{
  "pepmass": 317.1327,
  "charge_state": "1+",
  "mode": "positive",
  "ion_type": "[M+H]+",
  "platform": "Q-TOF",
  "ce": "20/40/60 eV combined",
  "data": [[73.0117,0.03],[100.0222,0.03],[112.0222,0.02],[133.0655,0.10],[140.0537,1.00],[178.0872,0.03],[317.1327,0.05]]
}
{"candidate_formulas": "C12H15F3N6O (-1.6 ppm), C17H20N2O2S (+2.8 ppm), C9H16F4N6O2 (-5.3 ppm), C19H21ClO2 (+7.6 ppm), C14H24N2O2S2 (-7.9 ppm); 53 CHNOPSFCl formulas within 10 ppm", "formula": "C17H20N2O2S", "smiles": "Cc1csc(C(C)(C)NC(=O)Cc2ccc3c(c2)CCO3)n1"}
